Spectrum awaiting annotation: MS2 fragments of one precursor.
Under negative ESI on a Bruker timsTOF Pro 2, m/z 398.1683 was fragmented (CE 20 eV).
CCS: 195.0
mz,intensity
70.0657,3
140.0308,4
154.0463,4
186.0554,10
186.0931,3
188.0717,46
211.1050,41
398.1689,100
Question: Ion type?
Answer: [M-H]-
Question: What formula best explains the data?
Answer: C22H23F2N3O2
Question: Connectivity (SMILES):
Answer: CN1CC(C(=O)N2CCCN(c3ccc(F)c(F)c3)CC2)c2ccccc2C1=O
Question: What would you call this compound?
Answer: 4-[4-(3,4-difluorophenyl)-1,4-diazepane-1-carbonyl]-2-methyl-1,2,3,4-tetrahydroisoquinolin-1-one
